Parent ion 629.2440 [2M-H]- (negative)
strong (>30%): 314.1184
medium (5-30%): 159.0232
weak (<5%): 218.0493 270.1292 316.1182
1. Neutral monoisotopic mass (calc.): 315.1253
2. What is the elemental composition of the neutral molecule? C13H21N3O4S
3. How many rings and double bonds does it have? 5
4. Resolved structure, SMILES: Cc1n[nH]c(C)c1S(=O)(=O)N1CCCCCCC1C(=O)O
5. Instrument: Bruker timsTOF Pro 2
6. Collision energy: 40 eV
7. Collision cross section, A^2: 236.6
